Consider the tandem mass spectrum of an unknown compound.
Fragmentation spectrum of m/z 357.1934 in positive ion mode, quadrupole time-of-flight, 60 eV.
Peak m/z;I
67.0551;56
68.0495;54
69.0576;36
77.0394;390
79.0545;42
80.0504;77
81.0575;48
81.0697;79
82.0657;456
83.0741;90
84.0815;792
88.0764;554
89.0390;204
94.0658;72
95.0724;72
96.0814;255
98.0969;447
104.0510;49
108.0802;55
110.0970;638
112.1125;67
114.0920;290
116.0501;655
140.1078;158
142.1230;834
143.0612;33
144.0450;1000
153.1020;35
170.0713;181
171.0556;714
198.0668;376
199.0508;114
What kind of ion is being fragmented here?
[M+H]+
Monoisotopic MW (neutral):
356.1848
Best-matching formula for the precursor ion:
C19H25N4O3+
What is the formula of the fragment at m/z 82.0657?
C5H8N+
Anything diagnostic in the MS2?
84.0815 = tetrahydropyridinium (piperidine type), 77.0394 = phenyl
Neutral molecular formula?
C19H24N4O3
Total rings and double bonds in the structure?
10
Which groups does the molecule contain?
amide, methoxy, tertiary amine, benzene ring, piperidine
Canonical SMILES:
COCCN1CCC(NC(=O)c2cnc(Oc3ccccc3)cn2)CC1
